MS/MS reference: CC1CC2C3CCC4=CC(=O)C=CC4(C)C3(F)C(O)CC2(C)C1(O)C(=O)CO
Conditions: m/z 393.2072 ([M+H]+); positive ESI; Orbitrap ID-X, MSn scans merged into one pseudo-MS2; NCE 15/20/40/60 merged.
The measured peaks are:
# high (above 30% of base peak)
91.0541 [C7H7+] 107.0854 [C8H11+] 119.0856 [C9H11+] 121.0646 [C8H9O+] 147.0805 [C10H11O+] 152.0621 [C12H8+] 159.0803 [C11H11O+] 171.0806 [C12H11O+] 237.1277 [C17H17O+] 355.1923 [C19H28FO5+]
# mid (5-30%)
222.1043 [C16H14O+] 279.1752 [C17H24FO2+]
